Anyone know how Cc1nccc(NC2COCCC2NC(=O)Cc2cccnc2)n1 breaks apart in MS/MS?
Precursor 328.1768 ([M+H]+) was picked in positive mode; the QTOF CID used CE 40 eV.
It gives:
- tall: 110.0719	120.0448	122.0717	162.1032	192.1138	209.1406
- medium: 83.0493	92.0495	100.0761	136.0878	164.0825	168.1135	174.1031	235.1199	310.1672	328.1778
- short: 95.0610	137.0715	146.0720
CCS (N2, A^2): 174.1
